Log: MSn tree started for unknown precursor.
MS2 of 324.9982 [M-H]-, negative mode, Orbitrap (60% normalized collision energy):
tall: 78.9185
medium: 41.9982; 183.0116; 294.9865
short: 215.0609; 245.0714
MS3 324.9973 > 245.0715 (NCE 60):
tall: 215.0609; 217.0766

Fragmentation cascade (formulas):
C16H10BrN2O- -(BrH)-> C16H9N2O-
Q: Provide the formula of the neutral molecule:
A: C16H11BrN2O
Q: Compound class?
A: Organoheterocyclic compounds > Benzazepines
Q: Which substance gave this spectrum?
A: kenpaullone
Q: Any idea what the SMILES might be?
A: O=C1Cc2c([nH]c3ccc(Br)cc23)-c2ccccc2N1
